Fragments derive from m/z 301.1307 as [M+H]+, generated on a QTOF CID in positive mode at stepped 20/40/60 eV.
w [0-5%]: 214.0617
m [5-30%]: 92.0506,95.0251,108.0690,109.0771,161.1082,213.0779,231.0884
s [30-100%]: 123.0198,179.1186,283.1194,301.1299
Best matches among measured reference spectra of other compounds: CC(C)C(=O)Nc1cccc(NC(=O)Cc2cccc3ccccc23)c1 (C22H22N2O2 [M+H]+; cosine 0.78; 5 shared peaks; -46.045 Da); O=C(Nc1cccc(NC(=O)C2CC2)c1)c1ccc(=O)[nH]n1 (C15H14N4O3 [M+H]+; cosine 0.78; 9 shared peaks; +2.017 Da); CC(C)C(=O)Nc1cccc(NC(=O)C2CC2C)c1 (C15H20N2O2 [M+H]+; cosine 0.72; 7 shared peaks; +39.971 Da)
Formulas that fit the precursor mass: C13H21N2O4P (-1.6 ppm), C15H16N4O3 (+3.9 ppm), C11H22ClFN2O4 (-6.0 ppm), C11H20F3N2O2P (+6.6 ppm), C10H16F4N4O2 (+8.3 ppm); 37 CHNOPSFCl formulas within 10 ppm
Best-fit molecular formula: C15H16N4O3
Anyone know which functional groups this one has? amide; benzene ring
Structure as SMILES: N(C(=O)c1ccc(=O)[nH]n1)c1ccc(NC(=O)C(C)C)cc1
